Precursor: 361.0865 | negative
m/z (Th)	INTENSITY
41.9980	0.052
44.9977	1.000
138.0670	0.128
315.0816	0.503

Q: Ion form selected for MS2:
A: [M+HCOO]-
Q: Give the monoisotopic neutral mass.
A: 316.0882
Q: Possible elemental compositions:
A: C16H16N2O3S (+0.4 ppm), C11H19F3N2OS2 (-2.5 ppm), C13H17FN2O4S (-3.2 ppm), C10H17N6O2PS (+3.7 ppm); 34 CHNOPSFCl formulas within 5 ppm
Q: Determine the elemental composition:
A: C16H16N2O3S
Q: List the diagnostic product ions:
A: 41.9980 = cyanate
Q: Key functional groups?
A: amide, furan, thiophene
Q: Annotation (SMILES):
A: c1(C)noc(C)c1-c1ccc(CNC(=O)c2cc(C)cs2)o1
Q: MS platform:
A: Orbitrap ID-X
Q: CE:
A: NCE 20
